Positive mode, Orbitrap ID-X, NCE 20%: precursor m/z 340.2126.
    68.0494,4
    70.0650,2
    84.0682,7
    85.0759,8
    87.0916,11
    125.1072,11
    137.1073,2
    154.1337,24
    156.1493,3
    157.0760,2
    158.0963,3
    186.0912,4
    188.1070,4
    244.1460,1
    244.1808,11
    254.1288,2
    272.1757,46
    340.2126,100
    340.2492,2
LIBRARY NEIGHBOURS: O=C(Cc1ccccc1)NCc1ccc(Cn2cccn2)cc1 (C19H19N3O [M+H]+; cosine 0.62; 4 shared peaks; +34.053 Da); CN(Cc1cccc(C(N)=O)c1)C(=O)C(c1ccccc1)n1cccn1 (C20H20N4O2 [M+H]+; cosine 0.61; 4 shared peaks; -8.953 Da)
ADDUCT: [M+H]+
FORMULA: C19H25N5O
FRAGMENTS: 272.1757 C16H22N3O+; 244.1808 C15H22N3+; 154.1337 C8H16N3+; 125.1072 C7H13N2+; 87.0916 C4H11N2+; 85.0759 C4H9N2+; 84.0682 C4H8N2+; 68.0494 C4H6N+
SMILES: C1(N2CCNCC2)CCN(C(=O)C(c2ccccc2)n2cccn2)C1
